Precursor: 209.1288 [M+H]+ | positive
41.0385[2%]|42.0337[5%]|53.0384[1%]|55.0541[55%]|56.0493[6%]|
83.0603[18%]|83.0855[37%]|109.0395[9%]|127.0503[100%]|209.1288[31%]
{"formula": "C11H16N2O2", "fragments": "127.0503 C5H7N2O2+, 83.0855 C6H11+, 55.0541 C4H7+", "smiles": "Cc1c(C(=O)O)cnn1C1CCCCC1", "instrument": "Orbitrap ID-X", "collision_energy": "stepped or merged NCE 20/30/60"}
